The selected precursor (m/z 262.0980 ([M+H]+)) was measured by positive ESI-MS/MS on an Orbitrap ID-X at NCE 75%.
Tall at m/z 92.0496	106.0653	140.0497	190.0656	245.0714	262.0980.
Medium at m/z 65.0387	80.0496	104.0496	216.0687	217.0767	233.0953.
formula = C16H11N3O
smiles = N=c1cc2oc3cc(N)ccc3nc-2c2ccccc12
name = 9-amino-5-imino-5h-benzo[a]phenoxazine
